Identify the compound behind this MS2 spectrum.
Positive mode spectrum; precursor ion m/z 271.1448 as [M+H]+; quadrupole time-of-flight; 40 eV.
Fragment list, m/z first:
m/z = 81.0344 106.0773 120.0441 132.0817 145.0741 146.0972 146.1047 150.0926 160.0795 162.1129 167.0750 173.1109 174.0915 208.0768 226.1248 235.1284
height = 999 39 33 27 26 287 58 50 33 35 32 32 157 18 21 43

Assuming [M+H]+, what neutral mass results? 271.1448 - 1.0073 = 270.1375 Da.
19 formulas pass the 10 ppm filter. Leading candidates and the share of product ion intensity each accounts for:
C7H20FN6O2P +2.2 ppm, 91%
C16H18N2O2 +2.6 ppm, 90%
C9H15FN8O +8.3 ppm, 89%
Fragment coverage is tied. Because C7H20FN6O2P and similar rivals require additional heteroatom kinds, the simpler C16H18N2O2 is chosen (+2.6 ppm; RDBE 9).
Peak-by-peak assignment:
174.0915 C11H12NO+, loss of C5H7NO
150.0926 C9H12NO+, loss of C7H7NO
146.0972 C10H12N+, loss of C6H7NO2
120.0441 C7H6NO+, loss of C9H13NO
81.0344 C5H5O+, loss of C11H14N2O
Putative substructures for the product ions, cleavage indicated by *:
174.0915 *C1CCCN(c2ccccc2)C1=O
150.0926 *CCCC(*)NCc1ccco1
120.0441 *C(=O)N(*)c1ccccc1
81.0344 *Cc1ccco1
Conclusion: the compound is c1(CNC2CCCN(c3ccccc3)C2=O)ccco1, formula C16H18N2O2.
